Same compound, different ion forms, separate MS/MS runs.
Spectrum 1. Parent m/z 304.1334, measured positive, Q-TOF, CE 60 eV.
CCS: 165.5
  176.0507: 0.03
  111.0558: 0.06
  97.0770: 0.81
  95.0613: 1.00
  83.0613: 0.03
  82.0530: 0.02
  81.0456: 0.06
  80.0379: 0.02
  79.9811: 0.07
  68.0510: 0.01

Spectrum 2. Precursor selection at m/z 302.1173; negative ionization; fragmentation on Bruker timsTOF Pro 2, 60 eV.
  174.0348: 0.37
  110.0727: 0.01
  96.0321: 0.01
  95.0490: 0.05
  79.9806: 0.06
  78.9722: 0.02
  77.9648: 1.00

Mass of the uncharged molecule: 303.1261 from 304.1334 as [M+H]+, 303.1246 from 302.1173 as [M-H]-.
formula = C12H21N3O4S
fragments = from the [M+H]+ precursor, 97.0770 C5H9N2+; 95.0613 C5H7N2+; 83.0613 C4H7N2+; 81.0456 C4H5N2+; 79.9811 H2NO2S+
smiles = Cc1cnn(C)c1S(=O)(=O)NC(CC(=O)O)C(C)(C)C
